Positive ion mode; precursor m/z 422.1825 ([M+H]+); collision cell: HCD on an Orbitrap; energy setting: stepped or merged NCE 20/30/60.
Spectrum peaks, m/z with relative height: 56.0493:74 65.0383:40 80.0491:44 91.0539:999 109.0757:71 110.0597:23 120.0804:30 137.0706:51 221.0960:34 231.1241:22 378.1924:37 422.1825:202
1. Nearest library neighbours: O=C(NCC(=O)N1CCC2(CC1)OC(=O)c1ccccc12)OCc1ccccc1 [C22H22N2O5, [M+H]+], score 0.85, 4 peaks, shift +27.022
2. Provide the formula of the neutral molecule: C22H23N5O4
3. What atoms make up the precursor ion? C22H24N5O4+
4. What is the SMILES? O=C(NCC(=O)N1CC(n2cc(COc3ccccc3)nn2)C1)OCc1ccccc1
